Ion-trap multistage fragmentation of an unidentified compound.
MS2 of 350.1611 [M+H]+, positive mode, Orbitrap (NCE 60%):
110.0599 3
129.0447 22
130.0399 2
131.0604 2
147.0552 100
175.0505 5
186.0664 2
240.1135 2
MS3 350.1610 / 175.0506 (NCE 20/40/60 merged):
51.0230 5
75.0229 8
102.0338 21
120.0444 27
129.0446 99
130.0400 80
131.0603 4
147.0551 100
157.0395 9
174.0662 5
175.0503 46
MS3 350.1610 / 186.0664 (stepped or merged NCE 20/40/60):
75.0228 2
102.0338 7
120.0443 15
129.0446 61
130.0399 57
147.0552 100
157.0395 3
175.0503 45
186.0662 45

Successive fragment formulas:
C19H20N5O2+, minus C10H13N3 gives C9H7N2O2+
C19H20N5O2+, minus C9H12N2O gives C10H8N3O+
1. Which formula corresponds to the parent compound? C19H19N5O2
2. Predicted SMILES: c1cccc2nc(C(=O)N3CCCC(Oc4ccc(C)nn4)C3)cnc12
